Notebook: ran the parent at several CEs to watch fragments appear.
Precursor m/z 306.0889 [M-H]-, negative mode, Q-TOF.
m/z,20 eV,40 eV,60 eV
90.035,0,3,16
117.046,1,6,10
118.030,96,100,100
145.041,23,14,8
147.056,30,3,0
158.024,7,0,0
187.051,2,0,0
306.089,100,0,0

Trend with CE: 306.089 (C17H12N3O3-) dominant early, 118.030 (C7H4NO-) dominant late.
1. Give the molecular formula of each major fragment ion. 147.056 C8H7N2O-; 145.041 C8H5N2O-; 118.030 C7H4NO-; 90.035 C6H4N-
2. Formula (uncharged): C17H13N3O3
3. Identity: 2-[2-oxo-2-(3-oxo-1,2,3,4-tetrahydroquinoxalin-1-yl)ethoxy]benzonitrile
4. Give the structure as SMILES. N#Cc1ccccc1OCC(=O)N1CC(=O)Nc2ccccc21
